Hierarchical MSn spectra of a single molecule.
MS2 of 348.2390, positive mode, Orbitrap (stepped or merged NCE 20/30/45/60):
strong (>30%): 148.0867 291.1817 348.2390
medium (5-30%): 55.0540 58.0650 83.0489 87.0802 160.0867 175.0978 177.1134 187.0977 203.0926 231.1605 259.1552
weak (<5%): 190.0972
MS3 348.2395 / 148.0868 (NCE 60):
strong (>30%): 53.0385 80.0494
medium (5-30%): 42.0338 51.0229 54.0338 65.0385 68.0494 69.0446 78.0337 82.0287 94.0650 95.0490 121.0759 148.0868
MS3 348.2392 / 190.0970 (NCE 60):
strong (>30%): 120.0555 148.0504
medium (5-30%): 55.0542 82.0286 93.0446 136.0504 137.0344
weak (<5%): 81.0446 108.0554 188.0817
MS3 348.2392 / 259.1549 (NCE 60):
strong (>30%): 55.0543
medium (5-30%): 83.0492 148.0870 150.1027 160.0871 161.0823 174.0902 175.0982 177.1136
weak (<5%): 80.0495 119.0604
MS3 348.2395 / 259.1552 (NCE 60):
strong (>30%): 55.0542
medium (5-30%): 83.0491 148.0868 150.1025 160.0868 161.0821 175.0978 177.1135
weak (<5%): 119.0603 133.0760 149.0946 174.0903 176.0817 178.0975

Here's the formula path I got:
C18H30N5O2+, minus C10H20N2O2 gives C8H10N3+
C18H30N5O2+, minus C8H18N2O gives C10H12N3O+
C18H30N5O2+, minus C4H11NO gives C14H19N4O+
C18H30N5O2+, minus C4H11NO gives C14H19N4O+
adduct	[M+H]+
formula	C18H29N5O2
smiles	CCC(C)(OC)C(=O)N1CCc2nc(N3CCN(C)CC3)ncc2C1
